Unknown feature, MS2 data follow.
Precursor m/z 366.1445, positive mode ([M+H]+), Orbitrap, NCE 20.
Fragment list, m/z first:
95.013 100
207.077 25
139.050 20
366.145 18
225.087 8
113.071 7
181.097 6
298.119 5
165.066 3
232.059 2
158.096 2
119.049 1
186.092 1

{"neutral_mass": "365.1376", "precursor_ion": "C20H20N3O4+", "fragments": "207.077 C10H11N2O3+; 139.050 C6H7N2O2+; 95.013 C5H3O2+", "formula": "C20H19N3O4", "rdbe": "13", "groups": "amide, benzene ring, piperazine, furan", "name": "1-(2-furoyl)-4-{[5-(4-methylphenyl)-3-isoxazolyl]carbonyl}piperazine", "smiles": "Cc1ccc(-c2cc(C(=O)N3CCN(C(=O)c4ccco4)CC3)no2)cc1"}
